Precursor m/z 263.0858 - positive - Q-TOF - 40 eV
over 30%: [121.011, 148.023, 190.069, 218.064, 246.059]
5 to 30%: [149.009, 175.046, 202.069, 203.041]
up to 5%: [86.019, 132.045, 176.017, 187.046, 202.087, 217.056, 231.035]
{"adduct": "[M+H]+", "formula": "C13H14N2O2S", "smiles": "CC(C)c1nc(-c2ccc(O)c(C(N)=O)c2)cs1"}
